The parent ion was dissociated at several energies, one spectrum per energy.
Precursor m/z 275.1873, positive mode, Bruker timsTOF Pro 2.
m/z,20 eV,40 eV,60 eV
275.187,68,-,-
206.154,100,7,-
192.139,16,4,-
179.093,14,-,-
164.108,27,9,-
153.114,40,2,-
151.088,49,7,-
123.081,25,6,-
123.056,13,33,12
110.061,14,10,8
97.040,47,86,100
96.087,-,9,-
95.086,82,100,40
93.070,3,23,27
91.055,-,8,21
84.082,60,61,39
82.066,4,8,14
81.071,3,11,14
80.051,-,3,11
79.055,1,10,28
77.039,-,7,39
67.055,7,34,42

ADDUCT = [M+H]+
FRAGMENTS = 206.154 C13H20NO+; 192.139 C12H18NO+; 179.093 C8H11N4O+; 164.108 C10H14NO+; 153.114 C7H13N4+; 123.081 C8H11O+; 110.061 C6H8NO+; 95.086 C7H11+
FORMULA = C15H22N4O
SMILES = O=C(C(C1CC1)C1CC1)N1CCC(n2ccnn2)CC1
NAME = 2,2-dicyclopropyl-1-[4-(1H-1,2,3-triazol-1-yl)piperidin-1-yl]ethan-1-one
